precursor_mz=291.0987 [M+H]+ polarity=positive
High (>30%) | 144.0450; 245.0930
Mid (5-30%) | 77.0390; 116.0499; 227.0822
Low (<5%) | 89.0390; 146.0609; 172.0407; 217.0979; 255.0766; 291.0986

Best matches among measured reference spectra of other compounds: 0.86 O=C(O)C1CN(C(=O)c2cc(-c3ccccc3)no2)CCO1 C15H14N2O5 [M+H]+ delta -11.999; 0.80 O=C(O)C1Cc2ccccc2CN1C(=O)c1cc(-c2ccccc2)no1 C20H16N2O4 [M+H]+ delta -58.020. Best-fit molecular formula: C14H14N2O5. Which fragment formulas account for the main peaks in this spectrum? 255.0766 C14H11N2O3+; 245.0930 C13H13N2O3+; 227.0822 C13H11N2O2+; 217.0979 C12H13N2O2+; 144.0450 C9H6NO+; 116.0499 C8H6N+; 77.0390 C6H5+. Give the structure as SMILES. CC(O)(CNC(=O)c1cc(-c2ccccc2)no1)C(=O)O. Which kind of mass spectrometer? Bruker timsTOF Pro 2. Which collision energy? stepped 20/40/60 eV. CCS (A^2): 169.5.
